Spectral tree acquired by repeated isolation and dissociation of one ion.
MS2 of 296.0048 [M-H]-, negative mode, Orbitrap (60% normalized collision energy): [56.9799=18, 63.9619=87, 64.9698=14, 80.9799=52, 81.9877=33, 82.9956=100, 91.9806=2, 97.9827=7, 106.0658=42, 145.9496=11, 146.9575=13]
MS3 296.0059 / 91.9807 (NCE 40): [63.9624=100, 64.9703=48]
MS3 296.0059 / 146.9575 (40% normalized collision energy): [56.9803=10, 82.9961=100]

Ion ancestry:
C12H10NO4S2-, minus C11H8O2S gives CH2NO2S-
C12H10NO4S2-, minus C8H7NO2 gives C4H3O2S2-
FORMULA	C12H11NO4S2
SMILES	CN(c1ccccc1)S(=O)(=O)c1csc(C(=O)O)c1
